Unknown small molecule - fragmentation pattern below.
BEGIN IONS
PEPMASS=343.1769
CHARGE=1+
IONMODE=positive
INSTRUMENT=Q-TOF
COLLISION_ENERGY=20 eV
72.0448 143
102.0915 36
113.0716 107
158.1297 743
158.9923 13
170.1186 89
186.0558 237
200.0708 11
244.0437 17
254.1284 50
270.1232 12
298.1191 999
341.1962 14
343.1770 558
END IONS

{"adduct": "[M+H]+", "neutral_mass": "342.1692", "fragments": "298.1191 C16H16N3O3+; 186.0558 C11H8NO2+; 158.1297 C7H16N3O+; 113.0716 C5H9N2O+; 72.0448 C3H6NO+", "neutral_losses": "C2H7N (dimethylamine or ethylamine) to 298.1191", "formula": "C18H22N4O3", "rdbe": "10", "groups": "amide, urea, benzene ring, piperazine", "smiles": "CN(C)C(=O)N1CCN(C(=O)Cc2cc(-c3ccccc3)on2)CC1", "name": "N,N-dimethyl-4-[2-(5-phenyl-1,2-oxazol-3-yl)acetyl]piperazine-1-carboxamide"}
